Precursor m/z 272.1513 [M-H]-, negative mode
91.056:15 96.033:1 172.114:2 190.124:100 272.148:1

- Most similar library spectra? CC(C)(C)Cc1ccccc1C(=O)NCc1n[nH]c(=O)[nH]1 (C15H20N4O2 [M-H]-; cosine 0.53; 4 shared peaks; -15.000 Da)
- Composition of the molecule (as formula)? C14H19N5O
- Determine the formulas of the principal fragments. 190.124 C12H16NO-, 91.056 C7H7-
- Annotated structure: CC(C)(C)Cc1ccccc1C(=O)NCc1nnn[nH]1
- Instrument: Bruker timsTOF Pro 2
- Collision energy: 40 eV
- CCS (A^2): 171.5
